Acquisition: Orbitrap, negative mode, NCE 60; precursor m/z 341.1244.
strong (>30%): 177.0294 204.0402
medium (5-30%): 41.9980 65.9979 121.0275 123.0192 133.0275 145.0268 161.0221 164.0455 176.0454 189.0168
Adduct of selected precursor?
[M-H]-
Formula:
C17H18N4O4
Best-matching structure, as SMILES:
CCOc1ccc(NC(=O)Cn2c(C)nc3onc(C)c3c2=O)cc1
Compound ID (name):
2-{3,6-DIMETHYL-4-OXO-4H,5H-[1,2]OXAZOLO[5,4-D]PYRIMIDIN-5-YL}-N-(4-ETHOXYPHENYL)ACETAMIDE
